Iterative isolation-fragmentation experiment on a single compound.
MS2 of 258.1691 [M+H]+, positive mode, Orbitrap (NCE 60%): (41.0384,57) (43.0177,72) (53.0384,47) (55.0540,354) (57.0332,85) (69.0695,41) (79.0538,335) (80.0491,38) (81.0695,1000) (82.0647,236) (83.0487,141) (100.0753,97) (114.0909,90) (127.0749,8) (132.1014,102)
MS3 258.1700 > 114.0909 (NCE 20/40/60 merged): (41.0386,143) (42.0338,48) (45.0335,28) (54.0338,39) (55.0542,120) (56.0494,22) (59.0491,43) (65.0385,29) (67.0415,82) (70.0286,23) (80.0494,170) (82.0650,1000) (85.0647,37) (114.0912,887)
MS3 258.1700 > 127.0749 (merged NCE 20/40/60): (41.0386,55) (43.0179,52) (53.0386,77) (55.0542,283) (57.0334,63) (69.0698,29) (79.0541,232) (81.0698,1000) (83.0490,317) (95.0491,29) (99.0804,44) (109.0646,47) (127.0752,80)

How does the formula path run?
C13H24NO4+ -(C7H12O3)-> C6H12NO+
C13H24NO4+ -(C6H13NO2)-> C7H11O2+
What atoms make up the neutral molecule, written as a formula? C13H23NO4
Compound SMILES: C1C(OC)CC(CO)N1C(=O)C1CCCOCC1
